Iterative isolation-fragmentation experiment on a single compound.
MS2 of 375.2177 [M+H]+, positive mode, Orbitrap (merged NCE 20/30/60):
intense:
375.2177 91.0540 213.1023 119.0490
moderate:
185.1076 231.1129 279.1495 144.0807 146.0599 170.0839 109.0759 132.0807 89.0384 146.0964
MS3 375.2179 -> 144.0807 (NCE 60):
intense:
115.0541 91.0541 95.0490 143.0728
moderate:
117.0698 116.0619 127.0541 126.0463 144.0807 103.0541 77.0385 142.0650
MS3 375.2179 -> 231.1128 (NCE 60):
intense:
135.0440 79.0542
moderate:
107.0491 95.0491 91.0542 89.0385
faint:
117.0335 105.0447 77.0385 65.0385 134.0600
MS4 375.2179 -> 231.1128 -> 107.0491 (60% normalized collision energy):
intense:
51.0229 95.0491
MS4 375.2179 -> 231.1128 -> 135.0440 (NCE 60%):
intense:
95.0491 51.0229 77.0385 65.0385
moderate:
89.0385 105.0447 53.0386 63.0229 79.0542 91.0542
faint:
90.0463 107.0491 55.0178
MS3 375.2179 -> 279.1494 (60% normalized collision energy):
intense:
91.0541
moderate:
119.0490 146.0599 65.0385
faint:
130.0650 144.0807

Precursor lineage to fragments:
C23H27N4O+ -(C13H17N3O)-> C10H10N+
C23H27N4O+ -(C5H8N2)-> C18H19N2O+
Neutral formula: C23H26N4O. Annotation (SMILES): Cc1cc(C)n(Cc2cccc(C(=O)N3CC(N)C(c4ccccc4)C3)c2)n1.
